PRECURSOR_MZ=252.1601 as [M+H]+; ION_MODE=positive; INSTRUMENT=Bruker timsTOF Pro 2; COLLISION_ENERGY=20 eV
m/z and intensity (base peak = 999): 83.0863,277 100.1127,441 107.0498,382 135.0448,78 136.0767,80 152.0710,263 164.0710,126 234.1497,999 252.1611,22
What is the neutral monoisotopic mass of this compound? 251.1521. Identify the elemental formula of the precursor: C14H22NO3+. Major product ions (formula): 234.1497 C14H20NO2+, 107.0498 C7H7O+, 100.1127 C6H14N+. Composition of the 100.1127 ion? C6H14N+. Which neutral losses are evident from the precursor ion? H2O (water) to 234.1497. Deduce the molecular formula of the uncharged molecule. C14H21NO3. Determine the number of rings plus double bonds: 5. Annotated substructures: amide, phenol, alcohol, benzene ring. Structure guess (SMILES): OC(CCNC(=O)Cc1cccc(O)c1)C(C)C.
